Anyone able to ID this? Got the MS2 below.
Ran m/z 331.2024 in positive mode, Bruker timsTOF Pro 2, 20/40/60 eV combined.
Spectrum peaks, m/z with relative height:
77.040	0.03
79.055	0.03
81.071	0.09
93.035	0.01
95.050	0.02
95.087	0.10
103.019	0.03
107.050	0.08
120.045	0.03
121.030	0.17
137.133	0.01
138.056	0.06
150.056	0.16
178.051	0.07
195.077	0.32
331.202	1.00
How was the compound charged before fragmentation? [M+H]+. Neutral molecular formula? C19H26N2O3. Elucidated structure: NC(=O)COc1ccc(C(=O)NC2CCC3CCCCC3C2)cc1.
